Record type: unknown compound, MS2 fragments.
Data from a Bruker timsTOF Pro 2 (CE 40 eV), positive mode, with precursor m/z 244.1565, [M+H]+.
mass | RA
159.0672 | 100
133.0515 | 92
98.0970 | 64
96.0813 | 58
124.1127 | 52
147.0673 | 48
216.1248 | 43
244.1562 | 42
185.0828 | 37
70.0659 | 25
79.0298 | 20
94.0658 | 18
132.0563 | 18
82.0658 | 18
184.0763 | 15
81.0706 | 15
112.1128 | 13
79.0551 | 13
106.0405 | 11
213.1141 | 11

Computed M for [M+H]+: 244.1565 - 1.0073 = 243.1492
How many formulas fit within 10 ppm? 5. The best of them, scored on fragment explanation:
C10H18FN5O -1.3 ppm, 54%
C13H17N5 +3.4 ppm, 100%
C12H22ClN3 -4.1 ppm, 43%
C12H21NO4 +8.9 ppm, 55%
m/z 79.0298: C4H3N2+ (C13H17N5); unassigned (C12H21NO4).
Fragment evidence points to C13H17N5; deviation +3.4 ppm, 8 rings plus double bonds.
Interpretation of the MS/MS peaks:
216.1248 C11H14N5+, loss of ethylene (C2H4)
159.0672 C8H7N4+, loss of C5H11N
147.0673 C7H7N4+, loss of C6H11N
133.0515 C6H5N4+, loss of C7H13N
124.1127 C8H14N+, loss of C5H4N4
98.0970 C6H12N+, loss of C7H6N4
96.0813 C6H10N+, loss of C7H8N4
So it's CN1C2CCC1CN(c1nccnc1C#N)CC2, which fits C13H17N5.
